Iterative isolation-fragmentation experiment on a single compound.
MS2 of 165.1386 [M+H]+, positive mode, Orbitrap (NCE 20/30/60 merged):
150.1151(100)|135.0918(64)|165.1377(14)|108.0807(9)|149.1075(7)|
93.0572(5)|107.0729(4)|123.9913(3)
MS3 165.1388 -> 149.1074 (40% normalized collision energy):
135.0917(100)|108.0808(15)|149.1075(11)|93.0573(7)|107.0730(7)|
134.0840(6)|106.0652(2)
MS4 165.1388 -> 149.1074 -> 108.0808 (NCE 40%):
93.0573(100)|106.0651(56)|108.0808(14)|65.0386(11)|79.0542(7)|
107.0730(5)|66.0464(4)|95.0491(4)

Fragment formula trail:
C10H17N2+ -(CH4)-> C9H13N2+ -(C2H3N)-> C7H10N+
Q: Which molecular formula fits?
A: C10H16N2
Q: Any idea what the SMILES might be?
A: CN(C)c1ccc(N(C)C)cc1
